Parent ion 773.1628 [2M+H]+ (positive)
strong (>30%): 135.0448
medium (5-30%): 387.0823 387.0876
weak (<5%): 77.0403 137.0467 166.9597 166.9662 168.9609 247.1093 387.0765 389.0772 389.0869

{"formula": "C19H18N2O3S2", "diagnostic_ions": "135.0448 = methylenedioxybenzyl or methoxybenzoyl", "smiles": "c1c(C(=O)N2CCN(C(=O)c3ccccc3OC)CC2)sc2ccsc12", "instrument": "Bruker timsTOF Pro 2", "collision_energy": "40 eV", "ccs": "281.6"}
